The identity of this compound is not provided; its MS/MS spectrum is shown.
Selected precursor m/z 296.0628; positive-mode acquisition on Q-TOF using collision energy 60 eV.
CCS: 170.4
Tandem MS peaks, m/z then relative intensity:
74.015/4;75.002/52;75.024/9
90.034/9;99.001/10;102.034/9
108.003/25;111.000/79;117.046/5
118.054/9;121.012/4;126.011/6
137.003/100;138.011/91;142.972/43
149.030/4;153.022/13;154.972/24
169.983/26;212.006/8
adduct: [M+H]+
formula: C13H14ClN3OS
smiles: c1(Cl)ccc(-c2nnc(NC(=O)C(C)(C)C)s2)cc1
